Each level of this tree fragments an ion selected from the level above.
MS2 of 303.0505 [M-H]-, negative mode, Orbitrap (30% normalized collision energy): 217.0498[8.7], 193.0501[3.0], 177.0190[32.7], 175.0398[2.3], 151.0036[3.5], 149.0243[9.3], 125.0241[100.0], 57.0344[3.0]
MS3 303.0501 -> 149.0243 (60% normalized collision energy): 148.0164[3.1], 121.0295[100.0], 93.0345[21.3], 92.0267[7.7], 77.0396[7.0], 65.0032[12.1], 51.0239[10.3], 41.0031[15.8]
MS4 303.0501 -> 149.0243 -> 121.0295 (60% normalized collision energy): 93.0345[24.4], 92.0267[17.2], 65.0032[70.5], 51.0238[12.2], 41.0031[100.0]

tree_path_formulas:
C15H11O7- -(C7H6O4)-> C8H5O3- -(CO)-> C7H5O2-
- Formula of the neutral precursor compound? C15H12O7
- What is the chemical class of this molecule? Flavans
- Biosynthesis-based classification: Shikimates and Phenylpropanoids / Flavonoids
- What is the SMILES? O=C1c2c(O)cc(O)cc2OC(c2c(O)cccc2O)C1O
- Source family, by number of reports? Lamiaceae
